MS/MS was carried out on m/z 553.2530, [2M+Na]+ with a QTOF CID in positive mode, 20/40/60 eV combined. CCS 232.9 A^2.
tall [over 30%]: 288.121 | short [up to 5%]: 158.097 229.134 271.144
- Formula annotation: C14H19NO4
- Can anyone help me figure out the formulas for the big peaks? 288.121 C14H19NNaO4+
- Calc. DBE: 6
- Structure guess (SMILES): COc1cccc(C(=O)N(C)C(C)C(=O)OCC)c1
